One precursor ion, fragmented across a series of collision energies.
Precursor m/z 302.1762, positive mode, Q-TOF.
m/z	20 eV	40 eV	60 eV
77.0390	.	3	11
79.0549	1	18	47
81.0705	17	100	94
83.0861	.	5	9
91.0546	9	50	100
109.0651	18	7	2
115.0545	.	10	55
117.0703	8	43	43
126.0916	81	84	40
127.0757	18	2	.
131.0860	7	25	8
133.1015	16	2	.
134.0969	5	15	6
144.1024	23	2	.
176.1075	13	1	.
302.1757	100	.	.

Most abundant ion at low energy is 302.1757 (C18H24NO3+); at high energy it is 91.0546 (C7H7+).
Which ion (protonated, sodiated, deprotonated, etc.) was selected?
[M+H]+
Fragment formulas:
176.1075 C11H14NO+; 144.1024 C7H14NO2+; 134.0969 C9H12N+; 133.1015 C10H13+; 131.0860 C10H11+; 127.0757 C7H11O2+; 126.0916 C7H12NO+; 117.0703 C9H9+
What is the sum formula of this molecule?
C18H23NO3
Elucidated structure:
C=CC(CC(=O)NC1CCC(C(=O)O)CC1)c1ccccc1
